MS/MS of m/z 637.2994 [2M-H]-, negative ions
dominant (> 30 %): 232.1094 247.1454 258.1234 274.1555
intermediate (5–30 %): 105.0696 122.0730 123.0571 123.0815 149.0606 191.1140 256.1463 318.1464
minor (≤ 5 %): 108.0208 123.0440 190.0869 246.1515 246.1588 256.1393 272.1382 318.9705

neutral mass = 319.1532
formula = C16H21N3O4
fragments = 318.1464 C16H20N3O4-; 274.1555 C15H20N3O2-; 258.1234 C14H16N3O2-; 256.1463 C15H18N3O-; 232.1094 C12H14N3O2-; 149.0606 C9H9O2-; 123.0815 C8H11O-; 123.0571 C6H7N2O-
smiles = CCc1cc(C(=O)Nc2cnn(C(C)(C)C(=O)O)c2)oc1CC
instrument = Bruker timsTOF Pro 2
collision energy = 60 eV
ccs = 249.9
